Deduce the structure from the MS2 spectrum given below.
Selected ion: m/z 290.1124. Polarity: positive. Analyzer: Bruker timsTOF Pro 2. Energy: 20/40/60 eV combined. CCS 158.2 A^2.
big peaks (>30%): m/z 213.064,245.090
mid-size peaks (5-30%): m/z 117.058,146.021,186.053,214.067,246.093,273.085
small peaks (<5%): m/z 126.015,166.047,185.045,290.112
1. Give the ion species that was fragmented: [M+H-NH3]+
2. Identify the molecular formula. C14H18N4O4
3. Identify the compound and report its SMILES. CCC(=O)NC(C)C(=O)Nc1cccc(C(=O)NC(N)=O)c1
